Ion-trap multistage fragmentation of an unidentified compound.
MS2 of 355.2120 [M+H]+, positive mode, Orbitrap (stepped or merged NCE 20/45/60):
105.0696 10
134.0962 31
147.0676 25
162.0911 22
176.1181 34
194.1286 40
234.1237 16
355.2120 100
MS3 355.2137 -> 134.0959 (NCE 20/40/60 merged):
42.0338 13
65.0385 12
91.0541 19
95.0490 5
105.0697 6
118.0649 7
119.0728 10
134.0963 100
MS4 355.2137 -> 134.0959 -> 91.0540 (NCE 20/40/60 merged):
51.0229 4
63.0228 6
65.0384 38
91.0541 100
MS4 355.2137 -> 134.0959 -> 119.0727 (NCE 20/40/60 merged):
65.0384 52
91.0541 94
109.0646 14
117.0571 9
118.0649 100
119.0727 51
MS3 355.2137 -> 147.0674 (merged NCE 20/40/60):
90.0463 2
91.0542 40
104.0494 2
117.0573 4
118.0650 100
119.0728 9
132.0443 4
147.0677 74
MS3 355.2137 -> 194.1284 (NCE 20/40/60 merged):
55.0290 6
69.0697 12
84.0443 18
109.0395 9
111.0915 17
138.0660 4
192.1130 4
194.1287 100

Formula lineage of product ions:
C20H27N4O2+ -(C11H15N3O2)-> C9H12N+ -(C2H5N)-> C7H7+
C20H27N4O2+ -(C11H15N3O2)-> C9H12N+ -(CH3)-> C8H9N+
C20H27N4O2+ -(C13H20O2)-> C7H7N4+
C20H27N4O2+ -(C10H11NO)-> C10H16N3O+
{"formula": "C20H26N4O2", "name": "N-METHYL-2-[4-METHYL-6-OXO-2-(PIPERIDIN-1-YL)-1,6-DIHYDROPYRIMIDIN-1-YL]-N-(3-METHYLPHENYL)ACETAMIDE", "smiles": "Cc1cccc(N(C)C(=O)Cn2c(N3CCCCC3)nc(C)cc2=O)c1"}
